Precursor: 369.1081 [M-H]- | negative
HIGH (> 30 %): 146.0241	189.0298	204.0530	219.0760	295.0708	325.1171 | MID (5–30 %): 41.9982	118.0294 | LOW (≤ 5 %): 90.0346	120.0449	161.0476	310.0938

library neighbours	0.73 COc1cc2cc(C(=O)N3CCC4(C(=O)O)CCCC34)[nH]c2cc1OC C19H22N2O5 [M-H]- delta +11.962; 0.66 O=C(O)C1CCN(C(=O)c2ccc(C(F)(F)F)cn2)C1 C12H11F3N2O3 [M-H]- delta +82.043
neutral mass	370.1165
formula	C19H18N2O6
fragments	325.1171 C18H17N2O4-; 310.0938 C17H14N2O4-; 295.0708 C16H11N2O4-; 219.0760 C11H11N2O3-; 146.0241 C8H4NO2-; 118.0294 C7H4NO-; 90.0346 C6H4N-; 41.9982 CNO-
diagnostic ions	41.9982 = cyanate
smiles	COc1ccc(OC)c2[nH]c(C(=O)NC(C(=O)O)c3ccc(O)cc3)cc12
name	(2R)-(((4,7-dimethoxy-1H-indol-2-yl)carbonyl)amino)(4-hydroxyphenyl)ethanoic acid
instrument	Orbitrap ID-X, MSn scans merged into one pseudo-MS2
collision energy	stepped or merged NCE 15/20/40/60
